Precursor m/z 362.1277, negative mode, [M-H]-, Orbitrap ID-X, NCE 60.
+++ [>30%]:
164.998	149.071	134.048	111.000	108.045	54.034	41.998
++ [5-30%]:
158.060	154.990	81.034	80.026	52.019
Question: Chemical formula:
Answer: C18H22ClN3O3
Question: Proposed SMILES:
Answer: CCC(NC(=O)Cc1c(C)nn(C)c1C)(C(=O)O)c1ccc(Cl)cc1
Question: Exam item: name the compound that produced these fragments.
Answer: 2-(4-chlorophenyl)-2-[2-(1,3,5-trimethyl-1H-pyrazol-4-yl)acetamido]butanoic acid
